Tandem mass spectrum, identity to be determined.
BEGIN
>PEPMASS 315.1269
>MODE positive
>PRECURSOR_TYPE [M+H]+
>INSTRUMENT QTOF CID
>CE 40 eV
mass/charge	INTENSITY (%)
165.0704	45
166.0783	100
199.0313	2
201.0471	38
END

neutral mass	314.1186
precursor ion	C18H20ClN2O+
formula	C18H19ClN2O
rdbe	10
smiles	C1(C(=O)NC(c2ccccc2)c2cccc(Cl)c2)CCNC1
